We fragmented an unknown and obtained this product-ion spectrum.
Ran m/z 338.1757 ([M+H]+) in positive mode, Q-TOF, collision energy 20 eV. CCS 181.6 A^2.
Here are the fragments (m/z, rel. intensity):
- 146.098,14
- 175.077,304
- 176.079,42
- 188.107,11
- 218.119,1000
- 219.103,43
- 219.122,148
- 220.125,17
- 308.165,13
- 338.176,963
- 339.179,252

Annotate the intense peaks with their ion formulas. 219.103 C13H15O3+; 218.119 C13H16NO2+; 175.077 C11H11O2+. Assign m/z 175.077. C11H11O2+. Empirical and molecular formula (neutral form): C21H23NO3. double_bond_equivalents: 11. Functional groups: amide; benzene ring; morpholine. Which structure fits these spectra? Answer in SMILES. O=C(c1cccc(C2CCOC2)c1)N1CCOCC1c1ccccc1.
